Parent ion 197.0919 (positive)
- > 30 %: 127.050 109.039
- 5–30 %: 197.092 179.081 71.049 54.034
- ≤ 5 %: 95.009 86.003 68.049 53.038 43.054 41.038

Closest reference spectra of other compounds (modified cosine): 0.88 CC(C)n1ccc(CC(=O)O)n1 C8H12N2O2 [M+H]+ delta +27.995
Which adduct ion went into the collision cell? [M+H]+
What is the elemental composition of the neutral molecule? C9H12N2O3
Predicted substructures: carboxylic acid; pyrazole
Structure, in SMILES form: Cn1nc(C(=O)O)cc1C1CCCO1
Instrument: Orbitrap ID-X
Which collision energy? NCE 60
